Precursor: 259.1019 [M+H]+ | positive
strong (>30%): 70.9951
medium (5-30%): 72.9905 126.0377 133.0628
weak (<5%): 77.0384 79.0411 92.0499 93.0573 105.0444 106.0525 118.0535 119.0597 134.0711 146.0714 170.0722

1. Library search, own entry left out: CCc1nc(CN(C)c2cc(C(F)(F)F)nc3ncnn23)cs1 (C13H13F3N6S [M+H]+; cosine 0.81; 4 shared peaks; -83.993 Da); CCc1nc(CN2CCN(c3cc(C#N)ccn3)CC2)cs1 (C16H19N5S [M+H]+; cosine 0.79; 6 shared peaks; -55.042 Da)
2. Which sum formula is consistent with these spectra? C13H14N4S
3. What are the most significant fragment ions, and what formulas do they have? 146.0714 C8H8N3+; 134.0711 C7H8N3+; 133.0628 C7H7N3+; 126.0377 C6H8NS+; 119.0597 C7H7N2+
4. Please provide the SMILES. CCc1nc(CNc2nc3ccccc3[nH]2)cs1
5. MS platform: Bruker timsTOF Pro 2
6. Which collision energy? 60 eV
7. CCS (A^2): 156.6
